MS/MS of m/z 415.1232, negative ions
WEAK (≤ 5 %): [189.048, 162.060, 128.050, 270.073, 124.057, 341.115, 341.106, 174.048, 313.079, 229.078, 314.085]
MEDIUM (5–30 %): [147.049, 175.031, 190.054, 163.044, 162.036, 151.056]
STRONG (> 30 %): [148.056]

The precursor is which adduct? [M+HCOO]-. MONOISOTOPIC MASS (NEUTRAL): 370.1241. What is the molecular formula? C19H16F2N4O2. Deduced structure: Cc1cc(F)ccc1-n1cc(C(=O)NC2CCOc3c(F)cccc32)nn1. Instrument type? Bruker timsTOF Pro 2. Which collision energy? 40 eV. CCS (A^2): 197.1.
